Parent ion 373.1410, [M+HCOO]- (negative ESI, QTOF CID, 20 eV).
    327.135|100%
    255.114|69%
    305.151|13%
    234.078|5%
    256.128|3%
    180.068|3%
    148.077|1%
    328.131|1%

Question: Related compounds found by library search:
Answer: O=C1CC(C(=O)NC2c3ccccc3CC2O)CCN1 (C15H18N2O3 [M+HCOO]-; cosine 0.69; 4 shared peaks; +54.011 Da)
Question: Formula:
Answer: C18H20N2O4
Question: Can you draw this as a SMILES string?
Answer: CC(Oc1cccc(C(=O)NCCO)c1)C(=O)Nc1ccccc1
